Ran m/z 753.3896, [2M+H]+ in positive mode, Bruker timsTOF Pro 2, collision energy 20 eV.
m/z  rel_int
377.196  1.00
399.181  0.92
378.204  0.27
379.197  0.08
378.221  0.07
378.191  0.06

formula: C22H24N4O2
precursor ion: C44H49N8O4+
